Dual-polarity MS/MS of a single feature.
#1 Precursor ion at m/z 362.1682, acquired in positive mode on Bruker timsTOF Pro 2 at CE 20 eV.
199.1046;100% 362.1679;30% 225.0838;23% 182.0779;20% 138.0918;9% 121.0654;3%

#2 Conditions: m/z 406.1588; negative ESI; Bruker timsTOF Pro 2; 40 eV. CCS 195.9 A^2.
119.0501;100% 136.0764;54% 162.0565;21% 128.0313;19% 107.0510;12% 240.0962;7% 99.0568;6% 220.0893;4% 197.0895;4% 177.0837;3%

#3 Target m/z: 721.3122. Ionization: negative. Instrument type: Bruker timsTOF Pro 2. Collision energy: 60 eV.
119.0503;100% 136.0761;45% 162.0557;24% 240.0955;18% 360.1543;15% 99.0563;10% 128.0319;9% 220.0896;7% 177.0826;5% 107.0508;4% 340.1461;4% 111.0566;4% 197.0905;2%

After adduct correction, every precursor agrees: 361.1609 from 362.1682 as [M+H]+; 361.1606 from 406.1588 as [M+HCOO]-; 361.1597 from 721.3122 as [2M-H]-.
formula: C19H21F2N3O2
fragments: from the [M+HCOO]- precursor, 240.0962 C11H12F2N3O-; 162.0565 C9H8NO2-; 136.0764 C8H10NO-; 128.0313 C6H4F2N-; 119.0501 C8H7O-
smiles: O=C(NCCc1cccc(O)c1)NC1CCN(c2c(F)cccc2F)C1
